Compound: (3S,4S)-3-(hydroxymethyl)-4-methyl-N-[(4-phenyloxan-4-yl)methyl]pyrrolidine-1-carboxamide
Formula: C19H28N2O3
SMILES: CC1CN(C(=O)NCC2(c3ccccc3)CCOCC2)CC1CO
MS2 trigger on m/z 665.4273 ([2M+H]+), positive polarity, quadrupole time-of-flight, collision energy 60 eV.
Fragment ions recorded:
**S, over 30%** 116.1074, 142.0867, 333.2187
**M, 5 to 30%** 157.1005, 159.1145, 218.1172
**W, up to 5%** 98.0968
Ion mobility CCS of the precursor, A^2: 259.6
